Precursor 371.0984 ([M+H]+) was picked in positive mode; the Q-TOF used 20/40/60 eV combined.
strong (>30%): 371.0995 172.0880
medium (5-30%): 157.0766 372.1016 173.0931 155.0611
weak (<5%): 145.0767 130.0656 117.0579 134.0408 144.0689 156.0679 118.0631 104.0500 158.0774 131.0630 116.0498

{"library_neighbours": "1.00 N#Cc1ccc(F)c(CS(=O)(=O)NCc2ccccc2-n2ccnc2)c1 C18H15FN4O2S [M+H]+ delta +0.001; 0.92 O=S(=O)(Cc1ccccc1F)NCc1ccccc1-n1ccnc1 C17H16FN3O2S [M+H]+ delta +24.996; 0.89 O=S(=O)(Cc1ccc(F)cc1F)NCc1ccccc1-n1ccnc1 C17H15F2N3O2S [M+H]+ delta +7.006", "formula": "C18H15FN4O2S", "fragments": "157.0766 C10H9N2+; 134.0408 C8H5FN+", "smiles": "N#Cc1ccc(CS(=O)(=O)NCc2ccccc2-n2ccnc2)c(F)c1"}
